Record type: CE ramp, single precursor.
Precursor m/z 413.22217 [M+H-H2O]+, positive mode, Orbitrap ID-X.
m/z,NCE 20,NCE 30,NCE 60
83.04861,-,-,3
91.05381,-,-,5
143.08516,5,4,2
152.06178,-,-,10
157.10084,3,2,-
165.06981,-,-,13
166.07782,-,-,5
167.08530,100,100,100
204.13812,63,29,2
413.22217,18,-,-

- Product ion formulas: 204.13812 C13H18NO+; 167.08530 C13H11+; 165.06981 C13H9+
- Formula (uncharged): C27H30N2O3
- Write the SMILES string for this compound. O=C(NCC(O)(c1ccccc1)C1CCOCC1)NC(c1ccccc1)c1ccccc1
